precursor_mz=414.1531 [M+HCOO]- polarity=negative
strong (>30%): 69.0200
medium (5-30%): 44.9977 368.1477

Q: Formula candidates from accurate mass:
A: C17H19N7O3 (-0.1 ppm), C22H21F2NO2 (+2.3 ppm), C16H23F4NO4 (-3.9 ppm); 35 CHNOPSFCl formulas within 5 ppm
Q: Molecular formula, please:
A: C17H19N7O3
Q: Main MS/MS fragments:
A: 368.1477 C17H18N7O3-; 69.0200 CHN4-
Q: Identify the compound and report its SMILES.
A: CC12CCC(=O)N1c1ccccc1C(=O)N2CC(=O)NCCn1ncnn1
Q: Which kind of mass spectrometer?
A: Orbitrap ID-X
Q: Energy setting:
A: NCE 20%
